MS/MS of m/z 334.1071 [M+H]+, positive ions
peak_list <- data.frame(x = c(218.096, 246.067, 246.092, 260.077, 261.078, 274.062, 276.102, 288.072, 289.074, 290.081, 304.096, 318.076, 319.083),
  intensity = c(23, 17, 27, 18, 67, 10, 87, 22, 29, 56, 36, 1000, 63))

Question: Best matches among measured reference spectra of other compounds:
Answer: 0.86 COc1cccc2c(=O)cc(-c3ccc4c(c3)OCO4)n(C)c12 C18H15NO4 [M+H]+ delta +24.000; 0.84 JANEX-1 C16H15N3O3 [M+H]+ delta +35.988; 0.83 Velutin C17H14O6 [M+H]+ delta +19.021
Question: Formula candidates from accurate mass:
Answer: C20H15NO4 (-0.9 ppm), C10H21F2N3O3S2 (+1.8 ppm), C13H21ClN3O3P (-3.2 ppm), C15H18F3NO2S (-3.6 ppm), C11H14F3N7S (+4.4 ppm); 38 CHNOPSFCl formulas within 5 ppm
Question: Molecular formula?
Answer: C20H15NO4
Question: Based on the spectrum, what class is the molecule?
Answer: Alkaloids and derivatives / Benzophenanthridine alkaloids
Question: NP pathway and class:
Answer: Alkaloids > Tyrosine alkaloids > Isoquinoline alkaloids
Question: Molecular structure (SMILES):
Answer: CN1Cc2c(ccc3c2OCO3)-c2ccc3cc4c(cc3c21)OCO4
Question: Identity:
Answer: Dihydrosanguinarine
Question: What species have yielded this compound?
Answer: Chelidonium majus, Papaver somniferum, Papaver bracteatum, Eschscholzia californica and 36 more
Question: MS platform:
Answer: Orbitrap ID-X
Question: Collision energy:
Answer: NCE 60
